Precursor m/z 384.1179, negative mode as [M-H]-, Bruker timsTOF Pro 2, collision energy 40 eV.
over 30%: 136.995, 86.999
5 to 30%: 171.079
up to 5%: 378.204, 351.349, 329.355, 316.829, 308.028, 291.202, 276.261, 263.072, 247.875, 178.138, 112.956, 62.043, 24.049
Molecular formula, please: C17H18F3N3O4. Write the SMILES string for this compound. COC1(CNC(=O)c2cccc(-c3noc(C(F)(F)F)n3)c2)CCOCC1. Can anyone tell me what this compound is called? N-[(4-methoxyoxan-4-yl)methyl]-3-[5-(trifluoromethyl)-1,2,4-oxadiazol-3-yl]benzamide.
